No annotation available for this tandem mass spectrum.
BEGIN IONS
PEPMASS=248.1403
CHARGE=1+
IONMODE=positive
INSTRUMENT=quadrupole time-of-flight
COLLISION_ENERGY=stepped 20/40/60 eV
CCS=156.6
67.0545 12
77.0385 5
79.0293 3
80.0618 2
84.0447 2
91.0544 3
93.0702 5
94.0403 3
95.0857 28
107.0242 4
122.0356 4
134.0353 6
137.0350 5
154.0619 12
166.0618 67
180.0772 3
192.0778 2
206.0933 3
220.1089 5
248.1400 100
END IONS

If [M+H]+ is correct, the neutral compound is 248.1403 - 1.0073 = 247.1330 Da.
7 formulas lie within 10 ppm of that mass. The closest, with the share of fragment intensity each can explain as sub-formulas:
C10H18FN3O3 -0.8 ppm, 28%
C11H22NO3P -2.9 ppm, 27%
C13H17N3O2 +3.8 ppm, 99%
C8H18ClN7 +7.3 ppm, 36%
Record: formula C13H17N3O2; mass accuracy +3.8 ppm; RDBE 7; chosen by fragment support.
Identify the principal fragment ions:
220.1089 C11H14N3O2+, loss of ethylene (C2H4)
166.0618 C7H8N3O2+, loss of C6H10
154.0619 C6H8N3O2+, loss of C7H10
134.0353 C6H4N3O+, loss of C7H14O
95.0857 C7H11+, loss of C6H7N3O2
93.0702 C7H9+, loss of C6H9N3O2
67.0545 C5H7+, loss of C8H11N3O2
Proposed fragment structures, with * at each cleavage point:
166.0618 *CN(*)c1ncc(C(=O)OC)cn1
154.0619 *N(*)c1ncc(C(=O)OC)cn1
95.0857 *CCCC1(*)CCC1
93.0702 *CCCC1(*)CCC1
The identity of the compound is COC(=O)c1cnc(N2CCCC23CCC3)nc1, formula C13H17N3O2.
